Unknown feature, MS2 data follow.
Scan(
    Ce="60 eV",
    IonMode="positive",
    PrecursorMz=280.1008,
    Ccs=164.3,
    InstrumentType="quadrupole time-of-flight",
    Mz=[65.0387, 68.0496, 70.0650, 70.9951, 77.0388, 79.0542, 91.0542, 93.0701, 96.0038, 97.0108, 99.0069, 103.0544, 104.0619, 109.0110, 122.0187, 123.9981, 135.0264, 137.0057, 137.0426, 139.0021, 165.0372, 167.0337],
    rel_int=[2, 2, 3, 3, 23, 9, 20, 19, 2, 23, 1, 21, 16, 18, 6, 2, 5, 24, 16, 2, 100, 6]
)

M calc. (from [M+H]+): 280.1008 - 1.0073 = 279.0935 Da
24 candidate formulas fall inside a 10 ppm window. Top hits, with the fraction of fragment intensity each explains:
C14H17NO3S +2.2 ppm, 97%
C8H18N5O2PS +5.9 ppm, 98%
C7H14FN7O2S +7.7 ppm, 98%
Parsimony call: C14H17NO3S (+2.2 ppm, RDBE 7) beats C8H18N5O2PS, which covers the fragments equally but needs more heteroatom kinds.
Key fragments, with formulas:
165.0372 C9H9OS+, loss of C5H9NO2
137.0426 C8H9S+, loss of C6H9NO3
137.0057 C7H5OS+, loss of C7H13NO2
109.0110 C6H5S+, loss of C8H13NO3
97.0108 C5H5S+, loss of C9H13NO3
Proposed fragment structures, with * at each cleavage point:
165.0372 *C(=O)c1cc2c(s1)CCCC2
137.0426 *c1cc2c(s1)CCCC2
Conclusion: 1-(4,5,6,7-tetrahydro-1-benzothiophene-2-carbonyl)pyrrolidine-3-carboxylic acid, C14H17NO3S, c12cc(C(=O)N3CCC(C(=O)O)C3)sc1CCCC2.
